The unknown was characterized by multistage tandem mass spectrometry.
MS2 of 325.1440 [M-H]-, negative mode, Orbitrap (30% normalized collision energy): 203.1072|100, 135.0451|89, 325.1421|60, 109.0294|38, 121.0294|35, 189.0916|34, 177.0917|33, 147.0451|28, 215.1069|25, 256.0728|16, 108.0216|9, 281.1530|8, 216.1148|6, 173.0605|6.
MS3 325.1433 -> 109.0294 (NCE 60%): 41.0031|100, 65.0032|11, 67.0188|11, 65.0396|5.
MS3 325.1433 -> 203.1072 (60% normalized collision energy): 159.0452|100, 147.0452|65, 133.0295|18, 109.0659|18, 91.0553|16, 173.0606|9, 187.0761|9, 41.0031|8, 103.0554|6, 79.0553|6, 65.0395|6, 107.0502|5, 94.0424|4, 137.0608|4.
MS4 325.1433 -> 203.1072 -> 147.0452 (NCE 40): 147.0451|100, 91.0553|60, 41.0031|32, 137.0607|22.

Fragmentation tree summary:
C20H21O4- -(C14H16O2)-> C6H5O2-
C20H21O4- -(C7H6O2)-> C13H15O2- -(C4H8)-> C9H7O2-
{"formula": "C20H22O4", "smiles": "CC(C)=CCc1c(O)ccc2c1OCC(c1ccc(O)cc1O)C2", "name": "Preglabridin"}
